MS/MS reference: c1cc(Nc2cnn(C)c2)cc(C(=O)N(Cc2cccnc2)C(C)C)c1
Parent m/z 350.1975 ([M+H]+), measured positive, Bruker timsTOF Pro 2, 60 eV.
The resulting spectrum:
155.061 / 100% [C10H7N2+]; 94.066 / 71% [C6H8N+]; 157.064 / 67% [C11H9O+]; 145.076 / 66% [C9H9N2+]; 172.087 / 56% [C10H10N3+]; 93.058 / 45% [C6H7N+]; 104.050 / 37% [C7H6N+]; 92.050 / 30% [C6H6N+]; 131.061 / 29% [C8H7N2+]; 171.080 / 29%; 117.057 / 23% [C8H7N+]; 118.066 / 22% [C8H8N+]
Ion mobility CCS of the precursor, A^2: 180.2
